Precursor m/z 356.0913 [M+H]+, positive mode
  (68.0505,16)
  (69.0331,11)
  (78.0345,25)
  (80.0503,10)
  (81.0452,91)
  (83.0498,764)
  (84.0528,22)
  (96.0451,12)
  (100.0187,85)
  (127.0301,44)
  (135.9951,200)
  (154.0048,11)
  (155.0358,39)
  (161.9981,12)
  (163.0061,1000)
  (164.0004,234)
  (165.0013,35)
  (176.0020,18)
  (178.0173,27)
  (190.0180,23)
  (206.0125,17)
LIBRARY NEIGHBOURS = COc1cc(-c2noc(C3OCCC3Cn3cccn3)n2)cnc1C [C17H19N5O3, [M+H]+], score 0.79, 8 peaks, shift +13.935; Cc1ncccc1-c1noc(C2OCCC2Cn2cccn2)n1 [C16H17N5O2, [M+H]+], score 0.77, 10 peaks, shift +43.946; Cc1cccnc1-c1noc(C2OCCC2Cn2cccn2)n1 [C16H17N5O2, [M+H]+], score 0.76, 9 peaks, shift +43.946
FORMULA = C17H14ClN5O2
SMILES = N#Cc1cc(-c2nnc(C3OCCC3Cn3cccn3)o2)ccc1Cl
INSTRUMENT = Bruker timsTOF Pro 2
COLLISION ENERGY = 60 eV
CCS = 187.6
